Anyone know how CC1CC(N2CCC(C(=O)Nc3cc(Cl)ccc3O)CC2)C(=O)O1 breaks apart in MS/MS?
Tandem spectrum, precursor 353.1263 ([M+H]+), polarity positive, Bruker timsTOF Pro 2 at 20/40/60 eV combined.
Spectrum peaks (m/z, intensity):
93.057 5
94.065 12
96.081 5
128.071 9
139.063 5
140.071 27
142.006 4
150.056 11
168.066 24
182.118 9
210.113 100
353.127 24
